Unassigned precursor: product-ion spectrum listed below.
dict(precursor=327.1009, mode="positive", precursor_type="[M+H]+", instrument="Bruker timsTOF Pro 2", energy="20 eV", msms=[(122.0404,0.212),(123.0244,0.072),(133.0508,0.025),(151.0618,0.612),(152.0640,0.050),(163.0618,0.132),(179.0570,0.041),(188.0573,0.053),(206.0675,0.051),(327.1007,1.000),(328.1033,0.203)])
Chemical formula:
C15H11FN6O2
Molecular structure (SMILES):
Cn1ncc2c(=O)n(Cc3noc(-c4ccc(F)cc4)n3)cnc21
Identified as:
5-{[5-(4-fluorophenyl)-1,2,4-oxadiazol-3-yl]methyl}-1-methyl-1H,4H,5H-pyrazolo[3,4-d]pyrimidin-4-one
